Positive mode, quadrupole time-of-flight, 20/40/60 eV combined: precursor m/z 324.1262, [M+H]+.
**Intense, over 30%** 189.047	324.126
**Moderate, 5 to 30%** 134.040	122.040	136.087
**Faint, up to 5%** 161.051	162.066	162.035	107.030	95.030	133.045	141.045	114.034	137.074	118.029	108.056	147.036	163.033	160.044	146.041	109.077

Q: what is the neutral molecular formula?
C17H14FN5O
Please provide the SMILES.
O=C(Nc1cnc(C2CC2)nc1)c1cnn(-c2ccccc2F)c1
